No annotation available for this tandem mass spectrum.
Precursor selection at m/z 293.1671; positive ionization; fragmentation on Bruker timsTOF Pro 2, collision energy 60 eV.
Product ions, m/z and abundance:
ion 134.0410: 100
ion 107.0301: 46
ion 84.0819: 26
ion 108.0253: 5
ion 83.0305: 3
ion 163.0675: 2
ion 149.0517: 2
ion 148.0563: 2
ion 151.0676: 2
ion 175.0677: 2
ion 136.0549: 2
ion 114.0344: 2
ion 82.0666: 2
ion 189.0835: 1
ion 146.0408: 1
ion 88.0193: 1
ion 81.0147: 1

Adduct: [M+H]+
Formula: C16H21FN2O2
Smiles: COCC1CN(Cc2cc(F)ccc2C#N)CC(C)(C)O1
